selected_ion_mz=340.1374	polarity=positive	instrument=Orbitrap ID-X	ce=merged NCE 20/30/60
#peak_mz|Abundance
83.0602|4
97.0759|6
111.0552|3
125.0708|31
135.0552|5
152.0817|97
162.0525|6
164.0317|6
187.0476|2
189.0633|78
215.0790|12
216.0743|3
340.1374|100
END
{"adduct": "[M+H]+", "candidate_formulas": "C15H16F3N5O (-1.7 ppm), C11H23FN5O2PS (+2.1 ppm), C14H23F2NO4S (-4.3 ppm); 25 CHNOPSFCl formulas within 5 ppm", "formula": "C15H16F3N5O", "fragments": "216.0743 C9H9F3N3+, 215.0790 C10H10F3N2+, 189.0633 C8H8F3N2+, 152.0817 C7H10N3O+, 135.0552 C7H7N2O+, 111.0552 C5H7N2O+, 83.0602 C4H7N2+", "rdbe": "9", "smiles": "Cn1ccnc(N2CCN(c3ccc(C(F)(F)F)cn3)CC2)c1=O"}
